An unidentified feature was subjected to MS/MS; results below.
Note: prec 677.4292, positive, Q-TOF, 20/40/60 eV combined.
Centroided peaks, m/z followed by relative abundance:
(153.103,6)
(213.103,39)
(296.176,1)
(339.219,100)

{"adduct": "[2M+H]+", "neutral_mass": "338.2107", "precursor_ion": "C40H53N8O2+", "fragments": "339.219 C20H27N4O+, 213.103 C13H13N2O+, 153.103 C8H13N2O+", "formula": "C20H26N4O", "rdbe": "10", "groups": "amide, tertiary amine, pyridine, pyrrolidine", "smiles": "Cc1cc(C(=O)N2CCC3(CN(C)C3)C2)c(C)n1Cc1ccncc1"}
